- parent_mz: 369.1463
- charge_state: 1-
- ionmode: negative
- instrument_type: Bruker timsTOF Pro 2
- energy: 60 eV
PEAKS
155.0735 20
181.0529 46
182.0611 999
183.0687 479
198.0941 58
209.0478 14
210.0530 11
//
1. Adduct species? [M-H]-
2. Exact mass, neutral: 370.1529
3. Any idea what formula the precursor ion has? C20H21N2O5-
4. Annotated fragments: 198.0941 C13H12NO-; 182.0611 C12H8NO-
5. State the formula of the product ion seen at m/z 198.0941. C13H12NO-
6. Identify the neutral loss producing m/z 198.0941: C7H9NO4
7. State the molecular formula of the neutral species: C20H22N2O5
8. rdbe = 11
9. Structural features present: carboxylic acid, amide, methoxy, aniline nitrogen, benzene ring, morpholine
10. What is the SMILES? COc1cccc(Nc2ccccc2C(=O)N2CCOC(CC(=O)O)C2)c1
